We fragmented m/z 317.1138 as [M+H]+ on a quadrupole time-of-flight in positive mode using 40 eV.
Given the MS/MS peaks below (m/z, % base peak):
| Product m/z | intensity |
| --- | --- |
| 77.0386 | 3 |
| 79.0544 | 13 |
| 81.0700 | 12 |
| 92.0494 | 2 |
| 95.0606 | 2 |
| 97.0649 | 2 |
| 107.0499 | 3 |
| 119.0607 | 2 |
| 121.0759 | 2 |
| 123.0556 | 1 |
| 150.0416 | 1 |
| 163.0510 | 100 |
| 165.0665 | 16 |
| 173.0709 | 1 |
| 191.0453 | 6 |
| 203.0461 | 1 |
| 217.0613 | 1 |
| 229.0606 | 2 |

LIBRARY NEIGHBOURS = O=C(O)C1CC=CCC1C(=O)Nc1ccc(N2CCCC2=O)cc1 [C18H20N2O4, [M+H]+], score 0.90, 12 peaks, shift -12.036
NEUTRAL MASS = 316.1059
FORMULA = C16H16N2O5
PRECURSOR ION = C16H17N2O5+
SMILES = Cn1c(=O)oc2cc(NC(=O)C3CC=CCC3C(=O)O)ccc21
